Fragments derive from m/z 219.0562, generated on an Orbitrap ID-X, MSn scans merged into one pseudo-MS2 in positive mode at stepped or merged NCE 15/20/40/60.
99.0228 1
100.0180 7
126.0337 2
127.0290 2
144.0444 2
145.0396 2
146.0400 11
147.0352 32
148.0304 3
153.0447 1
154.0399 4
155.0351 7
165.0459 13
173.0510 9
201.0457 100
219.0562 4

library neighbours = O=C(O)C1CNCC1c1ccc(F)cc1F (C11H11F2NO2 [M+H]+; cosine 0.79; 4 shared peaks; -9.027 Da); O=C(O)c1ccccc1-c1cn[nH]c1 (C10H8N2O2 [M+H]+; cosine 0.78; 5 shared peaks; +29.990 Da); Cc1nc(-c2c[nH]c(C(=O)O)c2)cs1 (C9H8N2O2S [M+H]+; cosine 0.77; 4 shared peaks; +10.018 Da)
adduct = [M+H]+
neutral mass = 218.0492
formula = C11H7FN2O2
fragments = 201.0457 C11H6FN2O+; 173.0510 C10H6FN2+
smiles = n1cccnc1-c1cccc(F)c1C(=O)O
